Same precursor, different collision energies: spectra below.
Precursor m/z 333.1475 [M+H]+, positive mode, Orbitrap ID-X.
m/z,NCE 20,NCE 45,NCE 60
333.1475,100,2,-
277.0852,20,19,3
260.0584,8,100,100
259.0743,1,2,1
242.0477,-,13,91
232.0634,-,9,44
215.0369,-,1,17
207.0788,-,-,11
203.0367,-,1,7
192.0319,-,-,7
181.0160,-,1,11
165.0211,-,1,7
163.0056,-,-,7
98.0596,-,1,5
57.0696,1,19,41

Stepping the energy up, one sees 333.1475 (C17H22ClN4O+) lose its lead to 260.0584 (C13H11ClN3O+).
fragments	277.0852 C13H14ClN4O+, 260.0584 C13H11ClN3O+, 242.0477 C13H9ClN3+, 232.0634 C12H11ClN3+, 215.0369 C12H8ClN2+, 207.0788 C13H9N3+, 57.0696 C4H9+
formula	C17H21ClN4O
smiles	CC(C)(C)NC(=O)C1CCN(c2cnc3cc(Cl)ccc3n2)C1
